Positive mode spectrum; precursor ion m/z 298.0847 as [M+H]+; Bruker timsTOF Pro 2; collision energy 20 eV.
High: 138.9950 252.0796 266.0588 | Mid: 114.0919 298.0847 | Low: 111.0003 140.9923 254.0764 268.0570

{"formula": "C14H16ClNO4", "smiles": "COCC1(C(=O)O)CCCN1C(=O)c1ccccc1Cl"}
